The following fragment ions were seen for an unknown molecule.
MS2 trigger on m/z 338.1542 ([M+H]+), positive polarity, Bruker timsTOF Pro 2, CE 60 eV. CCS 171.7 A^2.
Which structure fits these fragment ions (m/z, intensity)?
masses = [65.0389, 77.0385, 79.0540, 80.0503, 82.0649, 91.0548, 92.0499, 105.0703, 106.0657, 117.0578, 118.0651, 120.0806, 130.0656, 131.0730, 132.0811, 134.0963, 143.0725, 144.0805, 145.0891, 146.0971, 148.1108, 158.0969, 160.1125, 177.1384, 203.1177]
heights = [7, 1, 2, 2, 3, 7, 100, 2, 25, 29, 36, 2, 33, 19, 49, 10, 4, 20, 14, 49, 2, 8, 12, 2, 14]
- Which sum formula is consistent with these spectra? C16H23N3O3S
- Which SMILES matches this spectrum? O=C(NC1CCS(=O)(=O)C1)N1CCC(Cc2cccnc2)CC1
